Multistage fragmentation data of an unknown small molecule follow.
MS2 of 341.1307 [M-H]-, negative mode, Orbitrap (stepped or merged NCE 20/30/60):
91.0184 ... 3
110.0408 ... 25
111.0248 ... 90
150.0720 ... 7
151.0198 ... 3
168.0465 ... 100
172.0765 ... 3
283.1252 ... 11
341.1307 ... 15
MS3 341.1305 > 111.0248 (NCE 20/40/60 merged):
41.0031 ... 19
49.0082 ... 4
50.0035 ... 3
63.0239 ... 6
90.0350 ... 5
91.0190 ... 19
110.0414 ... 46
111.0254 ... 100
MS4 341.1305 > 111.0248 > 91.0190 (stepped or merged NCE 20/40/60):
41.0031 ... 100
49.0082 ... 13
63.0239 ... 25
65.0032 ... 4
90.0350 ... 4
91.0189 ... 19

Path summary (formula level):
C19H18FN2O3- -(C13H14N2O2)-> C6H4FO- -(FH)-> C6H3O-
{"formula": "C19H19FN2O3", "smiles": "O=C(COc1ccc(F)cc1)NC1CCC(=O)NC1c1ccccc1"}
